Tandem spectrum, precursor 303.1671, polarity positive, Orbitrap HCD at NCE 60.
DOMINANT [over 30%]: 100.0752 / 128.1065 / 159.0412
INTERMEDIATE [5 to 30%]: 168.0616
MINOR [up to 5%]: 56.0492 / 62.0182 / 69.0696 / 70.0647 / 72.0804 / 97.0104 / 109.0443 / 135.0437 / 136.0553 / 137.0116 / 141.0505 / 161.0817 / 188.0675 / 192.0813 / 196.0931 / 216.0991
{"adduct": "[M+H]+", "formula": "C15H21F3N2O", "groups": "secondary amine; tertiary amine; benzene ring; morpholine; trifluoromethyl", "smiles": "FC(F)(F)c1ccccc1CNCCCN1CCOCC1"}
